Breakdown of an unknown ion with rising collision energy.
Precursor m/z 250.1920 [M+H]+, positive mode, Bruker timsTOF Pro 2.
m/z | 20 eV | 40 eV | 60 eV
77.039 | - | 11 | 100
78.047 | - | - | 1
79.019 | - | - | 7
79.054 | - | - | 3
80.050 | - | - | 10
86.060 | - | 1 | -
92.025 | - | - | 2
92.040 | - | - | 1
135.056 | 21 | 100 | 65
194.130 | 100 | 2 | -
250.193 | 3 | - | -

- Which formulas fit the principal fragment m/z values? 194.130 C10H16N3O+, 135.056 C7H7N2O+
- Elemental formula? C14H23N3O
- Which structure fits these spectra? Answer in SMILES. c1(C(=O)N(C)CC)cc(C2CC2)nn1C(C)(C)C
